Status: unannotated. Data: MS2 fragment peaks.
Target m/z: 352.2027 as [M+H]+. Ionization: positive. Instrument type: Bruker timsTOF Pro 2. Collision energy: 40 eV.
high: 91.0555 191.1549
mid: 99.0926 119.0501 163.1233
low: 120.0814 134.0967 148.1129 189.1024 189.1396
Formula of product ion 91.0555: C7H7+
Which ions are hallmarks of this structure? 91.0555 = benzyl/tropylium
Which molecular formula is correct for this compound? C21H25N3O2
Identify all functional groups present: tertiary amine; urea; benzene ring
What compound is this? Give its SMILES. O=C(NC1COc2ccccc21)N1CCCN(Cc2ccccc2)CC1
